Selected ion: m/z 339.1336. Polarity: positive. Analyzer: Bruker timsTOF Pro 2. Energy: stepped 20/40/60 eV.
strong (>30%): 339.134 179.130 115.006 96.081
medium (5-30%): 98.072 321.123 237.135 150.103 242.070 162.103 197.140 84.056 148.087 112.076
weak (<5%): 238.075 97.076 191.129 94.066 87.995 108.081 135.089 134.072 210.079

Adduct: [M+H]+
Neutral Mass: 338.1258
Precursor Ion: C14H20ClN6O2+
Fragments: 321.123 C14H18ClN6O+; 179.130 C9H15N4+; 115.006 C4H4ClN2+; 98.072 C4H8N3+; 96.081 C6H10N+
Neutral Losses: H2O (water) to 321.123
Formula: C14H19ClN6O2
Groups: amide; alcohol; piperidine; pyrazole; aryl chloride
Smiles: Cn1cnnc1CC1(O)CCCN(C(=O)Cn2cc(Cl)cn2)C1
